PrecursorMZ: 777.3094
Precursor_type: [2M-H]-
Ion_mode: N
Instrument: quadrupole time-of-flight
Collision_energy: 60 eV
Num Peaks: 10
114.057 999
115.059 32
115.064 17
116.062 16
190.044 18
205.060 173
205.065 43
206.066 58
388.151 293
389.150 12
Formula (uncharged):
C19H23N3O6
Predicted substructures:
carboxylic acid; amide; methoxy; benzene ring; pyrrolidine; pyrimidine
2D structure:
C1(C(=O)O)CCCN1C(=O)CCCn1cnc2cc(OC)c(OC)cc2c1=O
